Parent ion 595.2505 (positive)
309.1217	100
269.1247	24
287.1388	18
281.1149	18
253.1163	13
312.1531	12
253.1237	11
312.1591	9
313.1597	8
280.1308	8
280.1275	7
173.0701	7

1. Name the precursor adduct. [2M+Na]+
2. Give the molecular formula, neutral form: C16H18N2O3
3. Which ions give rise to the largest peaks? 309.1217 C16H18N2NaO3+; 173.0701 C10H9N2O+
4. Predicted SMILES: c1cccc2c(C(=O)NCC3(O)CCOCC3)nccc12
5. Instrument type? Bruker timsTOF Pro 2
6. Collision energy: stepped 20/40/60 eV
7. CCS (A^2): 234.4
